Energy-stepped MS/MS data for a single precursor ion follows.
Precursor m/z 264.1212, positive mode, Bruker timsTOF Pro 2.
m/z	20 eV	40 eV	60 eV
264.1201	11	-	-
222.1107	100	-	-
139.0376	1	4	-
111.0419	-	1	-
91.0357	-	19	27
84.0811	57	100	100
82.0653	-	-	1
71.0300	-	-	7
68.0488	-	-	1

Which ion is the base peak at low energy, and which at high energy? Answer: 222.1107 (C10H15F3NO+) and 84.0811 (C5H10N+), respectively.
1. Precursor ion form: [M+H-H2O]+
2. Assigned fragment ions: 222.1107 C10H15F3NO+, 91.0357 C4H5F2+, 84.0811 C5H10N+
3. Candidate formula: C12H18F3NO3
4. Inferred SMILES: CC(CC(=O)N1CCCCC1CC(=O)O)C(F)(F)F
